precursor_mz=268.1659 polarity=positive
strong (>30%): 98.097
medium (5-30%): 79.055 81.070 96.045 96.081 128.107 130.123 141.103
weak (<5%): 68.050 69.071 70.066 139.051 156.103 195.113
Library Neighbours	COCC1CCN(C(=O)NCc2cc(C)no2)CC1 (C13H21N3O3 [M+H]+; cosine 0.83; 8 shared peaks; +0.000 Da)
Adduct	[M+H]+
Formula	C13H21N3O3
Precursor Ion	C13H22N3O3+
Groups	methoxy; urea; piperidine
Smiles	N1(C(=O)NCc2cnc(C)o2)CCCCC1COC
Name	2-(methoxymethyl)-N-[(2-methyl-1,3-oxazol-5-yl)methyl]piperidine-1-carboxamide
Instrument	Bruker timsTOF Pro 2
Collision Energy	40 eV
Ccs	164.0
